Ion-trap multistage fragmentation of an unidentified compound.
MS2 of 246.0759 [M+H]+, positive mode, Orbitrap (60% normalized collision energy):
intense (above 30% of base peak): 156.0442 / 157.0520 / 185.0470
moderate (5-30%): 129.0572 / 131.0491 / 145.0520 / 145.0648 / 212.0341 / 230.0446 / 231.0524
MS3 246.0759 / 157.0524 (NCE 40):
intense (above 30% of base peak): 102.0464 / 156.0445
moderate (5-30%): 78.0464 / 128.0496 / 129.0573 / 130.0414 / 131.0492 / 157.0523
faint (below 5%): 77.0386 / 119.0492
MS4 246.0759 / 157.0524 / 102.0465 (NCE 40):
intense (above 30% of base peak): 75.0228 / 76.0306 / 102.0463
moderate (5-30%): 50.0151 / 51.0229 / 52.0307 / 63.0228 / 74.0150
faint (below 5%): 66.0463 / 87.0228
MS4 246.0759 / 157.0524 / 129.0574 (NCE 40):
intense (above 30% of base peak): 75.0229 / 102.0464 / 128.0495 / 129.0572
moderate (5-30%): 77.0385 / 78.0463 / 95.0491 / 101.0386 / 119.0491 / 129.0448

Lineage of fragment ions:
C13H12NO4+, minus C3H5O3 gives C10H7NO+, minus C2HNO gives C8H6+
C13H12NO4+, minus C3H5O3 gives C10H7NO+, minus CO gives C9H7N+
Give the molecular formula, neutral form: C13H11NO4. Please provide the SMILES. COc1ccccc1-c1ccc(C(=O)O)c(=O)[nH]1.
